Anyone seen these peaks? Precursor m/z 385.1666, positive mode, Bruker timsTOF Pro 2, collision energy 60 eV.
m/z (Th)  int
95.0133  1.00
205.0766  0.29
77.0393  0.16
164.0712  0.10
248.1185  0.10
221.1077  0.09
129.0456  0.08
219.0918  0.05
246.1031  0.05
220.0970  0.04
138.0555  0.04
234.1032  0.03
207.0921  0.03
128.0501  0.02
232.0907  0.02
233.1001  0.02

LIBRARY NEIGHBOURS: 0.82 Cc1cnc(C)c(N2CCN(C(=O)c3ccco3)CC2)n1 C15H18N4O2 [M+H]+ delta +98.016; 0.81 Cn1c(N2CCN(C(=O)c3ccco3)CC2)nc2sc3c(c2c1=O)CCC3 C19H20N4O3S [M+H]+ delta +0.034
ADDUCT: [M+H]+
FORMULA: C23H20N4O2
FRAGMENTS: 205.0766 C14H9N2+; 95.0133 C5H3O2+; 77.0393 C6H5+
DIAGNOSTIC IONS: 77.0393 = phenyl
SMILES: O=C(c1ccco1)N1CCN(c2nnc(-c3ccccc3)c3ccccc23)CC1
